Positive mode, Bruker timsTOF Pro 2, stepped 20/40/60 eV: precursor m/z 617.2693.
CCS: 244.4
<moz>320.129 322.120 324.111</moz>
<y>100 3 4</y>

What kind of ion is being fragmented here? [2M+Na]+. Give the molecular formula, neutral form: C15H23NO3S. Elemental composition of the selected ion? C30H46N2NaO6S2+. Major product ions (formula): 320.129 C15H23NNaO3S+. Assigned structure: O=S(=O)(Cc1ccccc1)NCC1(CCO)CCCC1.
